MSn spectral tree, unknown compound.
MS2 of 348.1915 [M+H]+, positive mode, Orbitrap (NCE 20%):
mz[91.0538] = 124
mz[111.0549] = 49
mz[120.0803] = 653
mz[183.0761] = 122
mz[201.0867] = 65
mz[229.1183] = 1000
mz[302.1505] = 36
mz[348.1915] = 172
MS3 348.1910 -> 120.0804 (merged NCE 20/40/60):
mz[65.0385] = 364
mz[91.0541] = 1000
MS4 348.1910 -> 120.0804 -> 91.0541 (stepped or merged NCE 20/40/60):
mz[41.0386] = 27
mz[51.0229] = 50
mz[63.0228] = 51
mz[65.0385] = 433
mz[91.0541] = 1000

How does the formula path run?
C18H26N3O4+ -(C10H16N2O4)-> C8H10N+ -(CH3N)-> C7H7+
Q: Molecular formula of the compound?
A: C18H25N3O4
Q: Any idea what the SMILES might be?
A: CCOC(=O)NN=C1CCN(Cc2ccccc2)CC1C(=O)OCC
